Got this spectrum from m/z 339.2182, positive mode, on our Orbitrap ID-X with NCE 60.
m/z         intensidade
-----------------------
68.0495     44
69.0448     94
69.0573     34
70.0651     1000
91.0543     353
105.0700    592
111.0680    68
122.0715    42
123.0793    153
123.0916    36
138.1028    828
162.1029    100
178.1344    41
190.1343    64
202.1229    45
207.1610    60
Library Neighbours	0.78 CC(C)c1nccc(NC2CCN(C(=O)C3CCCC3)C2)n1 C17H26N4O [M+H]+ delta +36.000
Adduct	[M+H]+
Neutral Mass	338.2107
Candidate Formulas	C20H26N4O (+0.8 ppm), C16H31FO6 (+1.4 ppm), C20H34S2 (+2.2 ppm); 13 CHNOPSFCl formulas within 5 ppm
Formula	C20H26N4O
Fragments	138.1028 C7H12N3+, 105.0700 C8H9+, 70.0651 C4H8N+
Diagnostic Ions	91.0543 = benzyl/tropylium, 70.0651 = pyrrolinium (proline/pyrrolidine immonium)
Smiles	N(c1ccnc(C(C)C)n1)C1CCN(C(=O)CCc2ccccc2)C1
